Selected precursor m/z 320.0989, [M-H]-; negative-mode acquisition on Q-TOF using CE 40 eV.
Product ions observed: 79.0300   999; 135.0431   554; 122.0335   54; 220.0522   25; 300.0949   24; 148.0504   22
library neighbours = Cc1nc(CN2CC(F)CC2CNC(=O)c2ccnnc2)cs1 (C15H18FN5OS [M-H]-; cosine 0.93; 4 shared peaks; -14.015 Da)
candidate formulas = C14H16FN5OS (+0.7 ppm), C12H23Cl2F2NO2 (-3.8 ppm), C15H17FN3O2P (+6.0 ppm); 51 CHNOPSFCl formulas within 10 ppm
formula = C14H16FN5OS
precursor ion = C14H15FN5OS-
fragments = 135.0431 C6H5N3O-; 79.0300 C4H3N2-
smiles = O=C(NCC1CC(F)CN1Cc1nccs1)c1ccnnc1
